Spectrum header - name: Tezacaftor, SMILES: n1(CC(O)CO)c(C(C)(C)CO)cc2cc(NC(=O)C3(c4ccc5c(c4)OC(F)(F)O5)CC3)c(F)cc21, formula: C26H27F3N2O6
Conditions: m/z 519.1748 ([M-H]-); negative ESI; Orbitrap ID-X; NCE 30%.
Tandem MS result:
# S (over 30%)
59.013, 395.119
# M (5 to 30%)
217.077, 343.143, 383.085, 415.126, 429.140, 519.172 [C26H26F3N2O6-]
